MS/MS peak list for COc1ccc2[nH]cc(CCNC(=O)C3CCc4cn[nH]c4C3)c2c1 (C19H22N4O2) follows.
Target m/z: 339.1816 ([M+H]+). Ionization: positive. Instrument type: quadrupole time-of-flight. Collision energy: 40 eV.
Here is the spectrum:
	174.093,100% "C11H12NO+"
	121.077,31% "C7H9N2+"
	159.069,18%
	143.074,6% "C10H9N+"
	131.073,4% "C9H9N+"
	94.066,3% "C6H8N+"
CCS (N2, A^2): 175.6
